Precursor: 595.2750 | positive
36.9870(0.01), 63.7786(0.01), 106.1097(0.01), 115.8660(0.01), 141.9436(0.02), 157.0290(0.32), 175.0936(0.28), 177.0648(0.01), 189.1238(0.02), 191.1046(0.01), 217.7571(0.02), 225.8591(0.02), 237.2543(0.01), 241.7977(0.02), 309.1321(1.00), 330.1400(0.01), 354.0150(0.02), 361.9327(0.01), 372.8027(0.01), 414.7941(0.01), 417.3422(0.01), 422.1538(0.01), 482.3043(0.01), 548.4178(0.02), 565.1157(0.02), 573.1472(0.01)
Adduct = [2M+Na]+
Formula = C15H18N4O2
Precursor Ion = C30H36N8NaO4+
Groups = amide; phenol; benzene ring
Smiles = Cc1nc(C)n(C2CN(C(=O)Cc3ccccc3O)C2)n1
Instrument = Bruker timsTOF Pro 2
Collision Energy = 60 eV
Ccs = 234.5
